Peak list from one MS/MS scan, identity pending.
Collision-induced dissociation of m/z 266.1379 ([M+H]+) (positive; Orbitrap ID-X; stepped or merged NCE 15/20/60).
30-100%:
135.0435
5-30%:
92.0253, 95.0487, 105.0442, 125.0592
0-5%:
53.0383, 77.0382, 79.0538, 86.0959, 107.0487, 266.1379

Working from [M+H]+: M = 266.1379 - 1.0073 = 265.1306 Da.
Of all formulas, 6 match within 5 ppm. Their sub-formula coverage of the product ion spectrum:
C8H20N5O3P +0.9 ppm, 27%
C7H16FN7O3 +2.9 ppm, 92%
C14H19NO4 -3.0 ppm, 96%
Highest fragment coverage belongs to C14H19NO4, which deviates by -3.0 ppm and has RDBE 6.
Assign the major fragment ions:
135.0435 C8H7O2+, loss of C6H13NO2; methylenedioxybenzyl or methoxybenzoyl
125.0592 C7H9O2+, loss of C7H11NO2
95.0487 C6H7O+, loss of C8H13NO3
92.0253 C6H4O+, loss of C8H16NO3
86.0959 C5H12N+, loss of C9H8O4; leucine/isoleucine immonium
79.0538 C6H7+, loss of C8H13NO4
77.0382 C6H5+, loss of C8H15NO4; phenyl
Proposed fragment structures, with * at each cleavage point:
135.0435 *C(=O)c1ccc(OC)cc1
92.0253 *Oc1ccc(*)cc1
86.0959 *NC(*)CC(C)C
79.0538 *c1ccc(*)cc1
What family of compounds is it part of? Amino acids, peptides, and analogues
Everything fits COc1ccc(C(=O)NC(CC(C)C)C(=O)O)cc1, a C14H19NO4 molecule.
